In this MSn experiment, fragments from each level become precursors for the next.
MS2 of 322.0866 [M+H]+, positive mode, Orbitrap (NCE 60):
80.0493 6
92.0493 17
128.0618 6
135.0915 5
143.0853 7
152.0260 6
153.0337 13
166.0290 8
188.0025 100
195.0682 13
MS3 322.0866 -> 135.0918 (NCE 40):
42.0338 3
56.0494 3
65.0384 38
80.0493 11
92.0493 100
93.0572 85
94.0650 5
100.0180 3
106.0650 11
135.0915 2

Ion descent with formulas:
C16H18Cl2N3+ -(C8H7Cl2N)-> C8H11N2+
Suggest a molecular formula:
C16H17Cl2N3
Canonical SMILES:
Clc1cccc(N2CCN(Cc3ccncc3)CC2)c1Cl
